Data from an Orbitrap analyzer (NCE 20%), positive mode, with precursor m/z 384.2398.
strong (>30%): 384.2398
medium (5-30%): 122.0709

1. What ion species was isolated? [M+H]+
2. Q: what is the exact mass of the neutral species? 383.2321
3. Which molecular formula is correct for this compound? C21H29N5O2
4. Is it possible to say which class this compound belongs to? Piperazines
5. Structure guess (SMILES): O=C1C2C3CCC(C3)C2C(=O)N1CCCCN1CCN(c2ncccn2)CC1
6. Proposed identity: Tandospirone
